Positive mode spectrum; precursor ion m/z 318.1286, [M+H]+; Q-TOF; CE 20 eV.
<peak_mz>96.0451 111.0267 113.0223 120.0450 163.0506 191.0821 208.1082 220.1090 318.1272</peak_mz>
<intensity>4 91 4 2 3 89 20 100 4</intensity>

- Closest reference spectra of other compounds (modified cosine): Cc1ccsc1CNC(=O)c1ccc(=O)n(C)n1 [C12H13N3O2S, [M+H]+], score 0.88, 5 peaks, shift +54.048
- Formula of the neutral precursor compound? C16H19N3O2S
- Moieties: urea; pyridine; pyrrolidine; thiophene
- In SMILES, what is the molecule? c1ccncc1OC1CCN(C(=O)NCc2ccc(C)s2)C1
